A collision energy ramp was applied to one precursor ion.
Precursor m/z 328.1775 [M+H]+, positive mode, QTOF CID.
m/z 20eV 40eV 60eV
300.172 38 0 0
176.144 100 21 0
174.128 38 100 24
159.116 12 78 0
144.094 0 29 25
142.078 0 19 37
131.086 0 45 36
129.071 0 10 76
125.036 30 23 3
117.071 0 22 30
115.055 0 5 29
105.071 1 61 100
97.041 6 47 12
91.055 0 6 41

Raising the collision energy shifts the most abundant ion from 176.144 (C12H18N+) to 105.071 (C8H9+).
Suggest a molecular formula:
C17H21N5O2
Please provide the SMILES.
Cc1ccc(C2(C)CCN(C(=O)c3cn(CC(N)=O)nn3)C2)cc1
